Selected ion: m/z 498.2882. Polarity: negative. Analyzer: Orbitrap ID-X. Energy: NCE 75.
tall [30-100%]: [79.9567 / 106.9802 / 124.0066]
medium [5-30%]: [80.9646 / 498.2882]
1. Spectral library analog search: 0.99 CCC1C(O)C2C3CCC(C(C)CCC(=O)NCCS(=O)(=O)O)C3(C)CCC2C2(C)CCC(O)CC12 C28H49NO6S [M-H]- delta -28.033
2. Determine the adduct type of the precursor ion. [M-H]-
3. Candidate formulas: C18H40F2N9O3P (-1.0 ppm), C30H37N5O2 (+1.5 ppm), C26H45NO6S (-2.6 ppm), C25H38ClN9 (+3.2 ppm), C26H43ClFN3O3 (-4.4 ppm); 51 CHNOPSFCl formulas within 5 ppm
4. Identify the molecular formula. C26H45NO6S
5. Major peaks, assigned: 124.0066 C2H6NO3S-; 106.9802 C2H3O3S-; 80.9646 HO3S-; 79.9567 O3S-
6. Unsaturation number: 5
7. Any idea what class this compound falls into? Bile acids, alcohols and derivatives
8. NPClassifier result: Terpenoids; Steroids
9. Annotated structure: CC(CCC(=O)NCCS(=O)(=O)O)C1CCC2C3CCC4CC(O)CCC4(C)C3CC(O)C12C
10. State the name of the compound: Taurodeoxycholic acid
11. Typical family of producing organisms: Hominidae
